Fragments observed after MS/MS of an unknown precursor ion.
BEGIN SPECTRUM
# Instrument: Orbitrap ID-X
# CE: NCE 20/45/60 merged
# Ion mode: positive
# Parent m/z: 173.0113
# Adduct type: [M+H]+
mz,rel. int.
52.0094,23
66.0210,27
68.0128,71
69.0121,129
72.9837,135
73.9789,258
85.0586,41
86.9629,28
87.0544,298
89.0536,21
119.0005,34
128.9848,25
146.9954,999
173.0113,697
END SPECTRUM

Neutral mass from [M+H]+: 173.0113 - 1.0073 = 172.0040 Da.
Formula: C6H5ClN2O2, +0.4 ppm, RDBE 5 (one of 2 candidates at 5 ppm).
MS2 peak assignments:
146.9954 C4H4ClN2O2+, loss of acetylene (C2H2)
119.0005 C3H4ClN2O+, loss of C3H2O
Structural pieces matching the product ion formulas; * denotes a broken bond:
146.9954 *Oc1cc(Cl)nnc1O*
Identified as C1COc2cc(Cl)nnc2O1 (molecular formula C6H5ClN2O2).
Predicted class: Ethers
